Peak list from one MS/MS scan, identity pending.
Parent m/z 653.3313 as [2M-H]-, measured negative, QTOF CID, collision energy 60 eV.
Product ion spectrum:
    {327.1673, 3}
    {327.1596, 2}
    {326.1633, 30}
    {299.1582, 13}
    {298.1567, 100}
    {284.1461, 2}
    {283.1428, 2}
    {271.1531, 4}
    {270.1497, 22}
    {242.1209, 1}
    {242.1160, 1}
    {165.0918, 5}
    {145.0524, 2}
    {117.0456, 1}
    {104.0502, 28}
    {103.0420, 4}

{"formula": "C17H21N5O2", "smiles": "O=C(CC1CCC2(CCC2)CO1)Nc1cccc(-c2nnn[nH]2)c1"}
